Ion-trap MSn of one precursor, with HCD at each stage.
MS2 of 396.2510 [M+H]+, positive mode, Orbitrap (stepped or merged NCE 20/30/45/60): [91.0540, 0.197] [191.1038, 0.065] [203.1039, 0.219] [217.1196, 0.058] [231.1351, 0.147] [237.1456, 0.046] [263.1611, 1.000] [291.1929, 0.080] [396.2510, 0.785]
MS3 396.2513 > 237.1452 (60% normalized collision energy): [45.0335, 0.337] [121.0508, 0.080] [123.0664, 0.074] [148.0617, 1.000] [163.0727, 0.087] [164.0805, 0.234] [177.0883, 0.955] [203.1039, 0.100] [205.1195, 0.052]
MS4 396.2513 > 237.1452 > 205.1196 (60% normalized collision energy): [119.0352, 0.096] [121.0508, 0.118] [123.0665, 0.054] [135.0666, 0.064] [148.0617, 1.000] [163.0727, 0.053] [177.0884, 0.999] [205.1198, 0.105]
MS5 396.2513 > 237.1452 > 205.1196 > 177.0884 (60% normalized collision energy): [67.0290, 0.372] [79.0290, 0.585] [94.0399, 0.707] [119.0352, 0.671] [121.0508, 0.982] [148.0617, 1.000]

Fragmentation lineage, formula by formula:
C21H30N7O+ -(C11H13N)-> C10H17N6O+ -(CH4O)-> C9H13N6+ -(C2H4)-> C7H9N6+
FORMULA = C21H29N7O
SMILES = COCCCNc1nc(N2CCN(Cc3ccccc3)CC2)nc2c1cnn2C
